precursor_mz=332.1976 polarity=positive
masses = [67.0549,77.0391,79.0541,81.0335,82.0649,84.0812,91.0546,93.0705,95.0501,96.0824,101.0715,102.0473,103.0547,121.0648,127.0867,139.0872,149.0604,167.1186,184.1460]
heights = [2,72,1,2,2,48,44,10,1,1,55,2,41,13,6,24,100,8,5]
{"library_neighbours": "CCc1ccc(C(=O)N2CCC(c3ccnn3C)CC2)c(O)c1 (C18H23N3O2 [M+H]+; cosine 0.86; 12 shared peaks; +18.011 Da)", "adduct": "[M+H]+", "neutral_mass": "331.1896", "formula": "C18H25N3O3", "diagnostic_ions": "91.0546 = benzyl/tropylium, 84.0812 = tetrahydropyridinium (piperidine type), 77.0391 = phenyl", "smiles": "CCc1ccc(O)c(C(=O)N2CCC(N3CCCNC3=O)CC2)c1", "name": "1-[1-(5-ethyl-2-hydroxybenzoyl)piperidin-4-yl]-1,3-diazinan-2-one", "instrument": "Bruker timsTOF Pro 2", "collision_energy": "60 eV", "ccs": "178.7"}
